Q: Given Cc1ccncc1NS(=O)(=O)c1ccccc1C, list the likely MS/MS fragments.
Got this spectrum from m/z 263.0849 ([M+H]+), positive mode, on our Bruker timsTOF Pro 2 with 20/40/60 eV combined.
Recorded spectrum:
79.043 | 0.04 C5H5N+
80.051 | 0.26 C5H6N+
107.062 | 0.14 C6H7N2+
108.069 | 0.89 C6H8N2+
263.085 | 1.00 C13H15N2O2S+
Collision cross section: 159.2
